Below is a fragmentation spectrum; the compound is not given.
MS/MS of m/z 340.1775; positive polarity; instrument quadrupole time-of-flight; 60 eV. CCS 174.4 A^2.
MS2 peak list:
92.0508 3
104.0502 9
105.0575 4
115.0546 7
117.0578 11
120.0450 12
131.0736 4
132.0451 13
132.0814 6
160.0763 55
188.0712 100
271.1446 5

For [M+H]+ the neutral molecule weighs 340.1775 - 1.0073 = 339.1702.
Mass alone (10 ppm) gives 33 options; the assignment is C18H21N5O2, error +2.1 ppm, RDBE 11.
Assign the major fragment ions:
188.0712 C11H10NO2+, loss of C7H12N4
160.0763 C10H10NO+, loss of C8H12N4O
132.0451 C8H6NO+, loss of C10H16N4O
120.0450 C7H6NO+, loss of C11H16N4O
117.0578 C8H7N+, loss of C10H15N4O2
Proposed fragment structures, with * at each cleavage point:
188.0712 *C(=O)c1ccc(N2CCCC2=O)cc1
160.0763 *c1ccc(N2CCCC2=O)cc1
So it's O=C1CCCN1c1ccc(C(=O)N2CCCC2Cn2ccnn2)cc1, which fits C18H21N5O2.
